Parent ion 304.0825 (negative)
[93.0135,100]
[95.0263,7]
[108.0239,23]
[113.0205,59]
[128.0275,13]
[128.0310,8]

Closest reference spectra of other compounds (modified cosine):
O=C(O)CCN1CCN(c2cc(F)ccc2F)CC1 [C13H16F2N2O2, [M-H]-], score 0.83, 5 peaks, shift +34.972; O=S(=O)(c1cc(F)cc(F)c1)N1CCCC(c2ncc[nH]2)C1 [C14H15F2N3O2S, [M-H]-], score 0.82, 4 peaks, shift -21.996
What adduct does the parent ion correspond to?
[M-H]-
What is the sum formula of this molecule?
C13H17F2NO3S
Fragment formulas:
113.0205 C6H3F2-; 93.0135 C6H2F-
Index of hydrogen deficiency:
5
Give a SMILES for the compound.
CC1CC(CNS(=O)(=O)c2cc(F)ccc2F)CCO1
Instrument:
Bruker timsTOF Pro 2
Collision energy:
60 eV
Collision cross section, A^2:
176.7
